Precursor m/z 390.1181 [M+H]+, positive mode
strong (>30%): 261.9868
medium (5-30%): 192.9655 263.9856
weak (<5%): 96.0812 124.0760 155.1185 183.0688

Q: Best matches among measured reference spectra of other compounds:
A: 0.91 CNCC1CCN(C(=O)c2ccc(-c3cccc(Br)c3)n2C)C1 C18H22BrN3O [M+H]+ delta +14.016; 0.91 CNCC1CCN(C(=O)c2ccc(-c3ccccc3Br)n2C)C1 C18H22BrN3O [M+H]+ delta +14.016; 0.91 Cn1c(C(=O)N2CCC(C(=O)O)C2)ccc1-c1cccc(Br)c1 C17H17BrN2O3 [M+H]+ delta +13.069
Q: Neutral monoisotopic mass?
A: 389.1103
Q: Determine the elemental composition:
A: C19H24BrN3O
Q: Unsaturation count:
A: 9
Q: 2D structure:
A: CNCC1CCCN(C(=O)c2ccc(-c3ccccc3Br)n2C)C1
Q: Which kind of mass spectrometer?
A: Bruker timsTOF Pro 2
Q: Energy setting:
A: 40 eV
Q: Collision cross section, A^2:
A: 186.0
